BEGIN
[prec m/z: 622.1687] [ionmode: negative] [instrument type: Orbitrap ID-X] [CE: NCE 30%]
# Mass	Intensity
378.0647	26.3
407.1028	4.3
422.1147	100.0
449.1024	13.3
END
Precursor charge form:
[M-H]-
MolecularFormula:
C29H27F2N7O5S
Compound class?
N-phenylureas
Notes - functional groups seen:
methoxy, tertiary amine, urea, benzene ring, thiophene, pyrimidine, aryl fluoride
Output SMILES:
CONC(=O)Nc1ccc(-c2sc3c(c2CN(C)C)c(=O)n(-c2ccc(OC)nn2)c(=O)n3Cc2c(F)cccc2F)cc1
Record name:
Relugolix
